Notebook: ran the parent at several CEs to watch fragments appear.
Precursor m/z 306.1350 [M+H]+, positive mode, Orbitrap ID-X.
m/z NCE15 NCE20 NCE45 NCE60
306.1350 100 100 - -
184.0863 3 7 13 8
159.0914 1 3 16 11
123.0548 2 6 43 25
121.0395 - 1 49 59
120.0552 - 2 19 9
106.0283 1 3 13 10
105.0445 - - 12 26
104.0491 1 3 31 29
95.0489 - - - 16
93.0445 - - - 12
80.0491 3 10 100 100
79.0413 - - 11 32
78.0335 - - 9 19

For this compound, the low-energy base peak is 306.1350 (C17H16N5O+) and the high-energy base peak is 80.0491 (C5H6N+).
Which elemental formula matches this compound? C17H15N5O. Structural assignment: Cc1cn(-c2ccccc2)nc1C=NNC(=O)c1ccncc1.
